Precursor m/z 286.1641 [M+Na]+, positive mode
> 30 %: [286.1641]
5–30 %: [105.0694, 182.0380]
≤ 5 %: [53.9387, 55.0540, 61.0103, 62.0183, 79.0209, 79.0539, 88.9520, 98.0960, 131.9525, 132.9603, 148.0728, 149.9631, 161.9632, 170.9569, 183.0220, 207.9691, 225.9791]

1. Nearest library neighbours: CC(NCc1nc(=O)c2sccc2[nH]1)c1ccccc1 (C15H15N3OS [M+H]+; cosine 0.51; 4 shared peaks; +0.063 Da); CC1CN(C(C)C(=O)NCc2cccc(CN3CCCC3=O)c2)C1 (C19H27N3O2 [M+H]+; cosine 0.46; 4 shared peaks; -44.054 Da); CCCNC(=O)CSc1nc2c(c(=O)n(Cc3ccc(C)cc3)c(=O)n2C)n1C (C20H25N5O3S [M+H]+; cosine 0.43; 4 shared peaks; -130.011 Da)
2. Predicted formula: C13H21N5O
3. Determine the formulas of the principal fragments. 148.0728 C7H11NNaO+, 98.0960 C6H12N+
4. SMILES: C(c1cn(C)nn1)N1CCC(C(=O)N2CCCC2)C1
5. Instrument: Orbitrap ID-X
6. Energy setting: merged NCE 20/45/60
